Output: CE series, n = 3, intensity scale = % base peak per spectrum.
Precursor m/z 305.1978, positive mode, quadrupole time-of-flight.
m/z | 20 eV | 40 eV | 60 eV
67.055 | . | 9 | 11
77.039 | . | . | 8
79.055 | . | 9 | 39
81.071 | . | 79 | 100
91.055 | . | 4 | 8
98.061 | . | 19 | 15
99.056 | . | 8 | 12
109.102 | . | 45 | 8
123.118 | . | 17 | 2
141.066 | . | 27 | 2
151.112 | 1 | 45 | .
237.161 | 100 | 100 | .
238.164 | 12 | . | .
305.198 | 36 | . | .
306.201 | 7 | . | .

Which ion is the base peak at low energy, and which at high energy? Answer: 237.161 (C13H21N2O2+) and 81.071 (C6H9+), respectively.
Precursor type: [M+H]+
So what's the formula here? C16H24N4O2
Which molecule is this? 5-cycloheptyl-3-[2-(1H-pyrazol-1-yl)ethyl]-1,3-diazinane-2,4-dione
Output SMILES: O=C1NCC(C2CCCCCC2)C(=O)N1CCn1cccn1
